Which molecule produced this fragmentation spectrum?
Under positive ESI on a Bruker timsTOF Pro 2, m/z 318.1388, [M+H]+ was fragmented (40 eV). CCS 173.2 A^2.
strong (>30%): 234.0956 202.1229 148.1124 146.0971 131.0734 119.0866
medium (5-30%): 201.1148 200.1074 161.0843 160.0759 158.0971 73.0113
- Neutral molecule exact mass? 317.1310
- Which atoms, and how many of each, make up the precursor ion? C15H20N5OS+
- Fragment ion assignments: 234.0956 C13H16NOS+, 202.1229 C13H16NO+, 148.1124 C10H14N+, 146.0971 C10H12N+, 131.0734 C9H9N+
- Label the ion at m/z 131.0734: C9H9N+
- What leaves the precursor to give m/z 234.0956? C2H4N4
- Write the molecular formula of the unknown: C15H19N5OS
- DBE: 9
- Functional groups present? lactam, thioether, benzene ring
- Structure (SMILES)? Cc1cc(C)c(N2CCC(Sc3nnnn3C)C2=O)c(C)c1
